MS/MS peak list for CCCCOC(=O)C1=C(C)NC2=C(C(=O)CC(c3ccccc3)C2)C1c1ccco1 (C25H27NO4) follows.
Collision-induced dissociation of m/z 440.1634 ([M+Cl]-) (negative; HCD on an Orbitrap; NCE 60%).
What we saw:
strong (>30%): m/z 336.1604 321.1366 235.0994 234.0918 67.0183
medium (5-30%): m/z 302.1184 258.1130 236.1072 220.0762 218.0970 206.1180 49.0078
